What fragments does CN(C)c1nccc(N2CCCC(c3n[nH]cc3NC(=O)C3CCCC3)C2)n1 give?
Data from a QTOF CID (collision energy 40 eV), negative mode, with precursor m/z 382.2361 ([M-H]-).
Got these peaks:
major (over 30%):
382.2373 244.1456 232.1461 137.0833
moderate (5 to 30%):
136.0878
minor (up to 5%):
286.1783 269.1520 177.0907 148.0870 112.0764 108.0208
CCS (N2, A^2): 203.3
